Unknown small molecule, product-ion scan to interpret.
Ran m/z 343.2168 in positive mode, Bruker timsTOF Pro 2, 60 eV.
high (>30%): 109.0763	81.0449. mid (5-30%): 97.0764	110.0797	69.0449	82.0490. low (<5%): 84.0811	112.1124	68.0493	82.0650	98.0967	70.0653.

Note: [M+H]+ assumed; M = 343.2168 - 1.0073 = 342.2095 Da.
Mass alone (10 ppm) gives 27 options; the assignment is C16H30N4O2S, error +1.7 ppm, RDBE 4.
Consistent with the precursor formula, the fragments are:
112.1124 C7H14N+, loss of C9H17N3O2S
109.0763 C6H9N2+, loss of C10H22N2O2S
97.0764 C5H9N2+, loss of C11H22N2O2S
84.0811 C5H10N+, loss of C11H21N3O2S; tetrahydropyridinium (piperidine type)
81.0449 C4H5N2+, loss of C12H26N2O2S
69.0449 C3H5N2+, loss of C13H26N2O2S
Give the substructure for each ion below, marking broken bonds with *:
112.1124 *C1CCN(*)CC1CC
109.0763 *Cc1nccn1CC
97.0764 *c1nccn1CC
69.0449 *c1nccn1*
Answer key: 3-ethyl-N-[(1-ethyl-1H-imidazol-2-yl)methyl]-1-(propane-2-sulfonyl)piperidin-4-amine (C16H30N4O2S); SMILES CCC1CN(S(=O)(=O)C(C)C)CCC1NCc1nccn1CC
